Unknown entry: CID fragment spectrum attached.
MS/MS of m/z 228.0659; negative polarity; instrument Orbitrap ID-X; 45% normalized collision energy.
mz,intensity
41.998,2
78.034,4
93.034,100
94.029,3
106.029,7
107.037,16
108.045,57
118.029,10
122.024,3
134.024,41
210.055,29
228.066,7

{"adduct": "[M-H]-", "formula": "C13H11NO3", "name": "osalmid", "smiles": "c1(C(=O)Nc2ccc(O)cc2)ccccc1O"}
